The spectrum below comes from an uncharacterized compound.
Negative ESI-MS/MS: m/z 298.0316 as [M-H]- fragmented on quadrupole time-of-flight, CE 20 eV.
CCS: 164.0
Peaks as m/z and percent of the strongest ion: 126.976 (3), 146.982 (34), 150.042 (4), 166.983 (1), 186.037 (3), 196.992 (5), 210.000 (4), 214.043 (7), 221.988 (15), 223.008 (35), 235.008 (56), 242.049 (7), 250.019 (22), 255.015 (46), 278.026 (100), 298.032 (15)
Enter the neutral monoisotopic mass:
299.0385
What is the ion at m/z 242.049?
C11H5FN5O-
Elemental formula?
C11H8ClF2N5O
Compute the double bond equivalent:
9
Best-matching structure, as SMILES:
O=C(NC1(c2nnn[nH]2)CC1)c1cc(F)c(Cl)cc1F
